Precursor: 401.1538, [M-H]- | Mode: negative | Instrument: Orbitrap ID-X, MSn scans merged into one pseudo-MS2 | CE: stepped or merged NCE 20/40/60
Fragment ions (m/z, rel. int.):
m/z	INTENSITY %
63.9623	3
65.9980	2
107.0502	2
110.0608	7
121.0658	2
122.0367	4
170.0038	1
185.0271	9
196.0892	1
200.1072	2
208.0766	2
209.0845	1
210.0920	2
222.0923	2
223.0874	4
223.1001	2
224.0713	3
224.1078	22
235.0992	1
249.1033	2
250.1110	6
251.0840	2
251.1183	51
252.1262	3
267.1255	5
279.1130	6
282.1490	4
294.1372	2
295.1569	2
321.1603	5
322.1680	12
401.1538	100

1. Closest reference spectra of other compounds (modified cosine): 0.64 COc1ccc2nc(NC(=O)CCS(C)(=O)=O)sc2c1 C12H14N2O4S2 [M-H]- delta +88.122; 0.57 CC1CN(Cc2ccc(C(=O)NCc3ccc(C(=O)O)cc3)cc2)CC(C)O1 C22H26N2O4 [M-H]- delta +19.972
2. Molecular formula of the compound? C21H26N2O4S
3. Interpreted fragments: 185.0271 C8H9O3S-; 110.0608 C6H8NO-
4. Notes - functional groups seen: amide; methoxy; aniline nitrogen; sulfonamide; benzene ring
5. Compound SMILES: C(C)(C)C(=O)N1CCCc2cc(NS(=O)(=O)c3ccc(OC)c(C)c3)ccc21
